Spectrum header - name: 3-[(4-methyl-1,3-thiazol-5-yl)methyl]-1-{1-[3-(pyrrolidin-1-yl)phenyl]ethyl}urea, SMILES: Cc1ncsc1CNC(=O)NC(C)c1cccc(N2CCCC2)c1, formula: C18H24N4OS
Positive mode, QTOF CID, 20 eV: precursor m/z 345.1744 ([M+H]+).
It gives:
<pre>
345.175   100 C18H25N4OS+,
328.149   7 C18H22N3OS+,
285.142   10,
246.161   17 C14H20N3O+,
233.153   15 C13H19N3O+,
232.146   6 C13H18N3O+,
217.134   21 C13H17N2O+,
186.129   6,
174.129   89 C12H16N+,
129.049   5 C5H9N2S+,
112.022   3 C5H6NS+
</pre>
CCS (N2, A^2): 173.4
